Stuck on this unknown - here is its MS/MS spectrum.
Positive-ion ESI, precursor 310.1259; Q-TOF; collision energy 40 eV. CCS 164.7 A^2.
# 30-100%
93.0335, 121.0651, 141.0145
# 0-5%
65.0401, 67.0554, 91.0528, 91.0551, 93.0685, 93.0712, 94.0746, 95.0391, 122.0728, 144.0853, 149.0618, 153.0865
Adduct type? [M+H]+. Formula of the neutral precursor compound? C16H17F2NO3. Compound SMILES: COC(=O)C1C2CCC(C2)C1NC(=O)c1cccc(F)c1F.
